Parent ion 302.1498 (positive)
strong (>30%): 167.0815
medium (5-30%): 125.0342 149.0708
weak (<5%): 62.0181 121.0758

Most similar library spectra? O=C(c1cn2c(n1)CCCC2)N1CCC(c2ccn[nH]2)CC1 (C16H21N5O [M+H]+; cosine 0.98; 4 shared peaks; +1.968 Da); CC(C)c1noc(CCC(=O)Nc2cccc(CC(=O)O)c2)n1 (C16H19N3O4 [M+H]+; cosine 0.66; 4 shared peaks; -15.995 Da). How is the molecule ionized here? [M+H]+. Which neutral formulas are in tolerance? C16H19N3O3 (-0.4 ppm), C8H23N5O5S (+1.8 ppm), C10H20N7O2P (+3.0 ppm), C11H19F4N3O2 (+3.9 ppm), C13H20FN3O4 (-4.2 ppm); 15 CHNOPSFCl formulas within 5 ppm. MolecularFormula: C16H19N3O3. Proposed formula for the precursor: C16H20N3O3+. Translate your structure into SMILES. COc1ccc(NC(=O)c2cn3c(n2)CCCC3)c(OC)c1. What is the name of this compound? N-(2,4-DIMETHOXYPHENYL)-5H,6H,7H,8H-IMIDAZO[1,2-A]PYRIDINE-2-CARBOXAMIDE. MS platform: Orbitrap ID-X. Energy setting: NCE 60%.
